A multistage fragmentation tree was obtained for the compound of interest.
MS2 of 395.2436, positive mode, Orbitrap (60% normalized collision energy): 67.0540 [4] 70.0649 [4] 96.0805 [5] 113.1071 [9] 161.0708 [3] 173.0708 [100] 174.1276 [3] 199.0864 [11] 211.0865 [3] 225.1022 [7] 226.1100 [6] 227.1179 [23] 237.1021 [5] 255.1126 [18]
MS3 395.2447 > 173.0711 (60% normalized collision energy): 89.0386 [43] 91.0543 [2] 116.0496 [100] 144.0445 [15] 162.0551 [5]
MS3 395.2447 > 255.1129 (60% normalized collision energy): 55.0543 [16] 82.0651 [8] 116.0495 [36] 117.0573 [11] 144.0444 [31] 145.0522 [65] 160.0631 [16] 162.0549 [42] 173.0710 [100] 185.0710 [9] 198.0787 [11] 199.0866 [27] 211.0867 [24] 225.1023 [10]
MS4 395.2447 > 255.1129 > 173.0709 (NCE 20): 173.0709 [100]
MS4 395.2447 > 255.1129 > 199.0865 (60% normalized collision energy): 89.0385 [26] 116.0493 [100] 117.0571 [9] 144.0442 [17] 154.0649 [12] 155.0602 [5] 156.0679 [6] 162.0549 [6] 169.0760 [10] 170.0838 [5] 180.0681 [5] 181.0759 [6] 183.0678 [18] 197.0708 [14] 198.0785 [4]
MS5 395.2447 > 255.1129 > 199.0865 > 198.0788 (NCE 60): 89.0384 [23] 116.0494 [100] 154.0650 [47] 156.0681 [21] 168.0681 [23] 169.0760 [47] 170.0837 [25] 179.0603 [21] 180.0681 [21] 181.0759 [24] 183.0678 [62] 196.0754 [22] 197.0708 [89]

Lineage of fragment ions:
C23H31N4O2+ -(C13H22N2O)-> C10H9N2O+
C23H31N4O2+ -(C8H16N2)-> C15H15N2O2+ -(C5H6O)-> C10H9N2O+
C23H31N4O2+ -(C8H16N2)-> C15H15N2O2+ -(C3H4O)-> C12H11N2O+ -(H)-> C12H10N2O+
Ion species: [M+H]+. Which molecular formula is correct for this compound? C23H30N4O2. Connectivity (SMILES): O=C(C1CCN(c2ccc3cccc(O)c3n2)CC1)N1CCC(N2CCCC2)C1.
